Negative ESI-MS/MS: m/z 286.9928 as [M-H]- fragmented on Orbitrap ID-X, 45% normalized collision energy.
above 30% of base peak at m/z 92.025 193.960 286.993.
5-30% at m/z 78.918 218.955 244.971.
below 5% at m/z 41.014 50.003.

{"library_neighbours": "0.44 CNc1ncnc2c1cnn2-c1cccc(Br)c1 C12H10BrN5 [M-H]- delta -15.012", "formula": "C12H9BrN4", "precursor_ion": "C12H8BrN4-", "fragments": "193.960 C8H5BrN-, 92.025 C4H2N3-, 78.918 Br-", "class": "Indoles and derivatives", "np_class": "Alkaloids / Histidine alkaloids / Imidazole alkaloids", "groups": "benzene ring; indole; pyrimidine; aryl bromide", "smiles": "Nc1nccc(-c2c[nH]c3ccc(Br)cc23)n1", "name": "4-(5-bromo-1H-indol-3-yl)pyrimidin-2-amine", "main_family": "Polyclinidae"}
